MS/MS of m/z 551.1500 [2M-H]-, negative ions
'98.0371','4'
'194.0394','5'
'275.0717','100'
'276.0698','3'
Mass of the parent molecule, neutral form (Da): 276.0778. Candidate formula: C13H13ClN4O. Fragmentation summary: 194.0394 C10H9ClNO-. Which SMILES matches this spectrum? O=C(NCc1nnc[nH]1)C1CC1c1ccc(Cl)cc1. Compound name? 2-(4-chlorophenyl)-N-[(4H-1,2,4-triazol-3-yl)methyl]cyclopropane-1-carboxamide. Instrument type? Bruker timsTOF Pro 2. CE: 20/40/60 eV combined. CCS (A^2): 229.4.
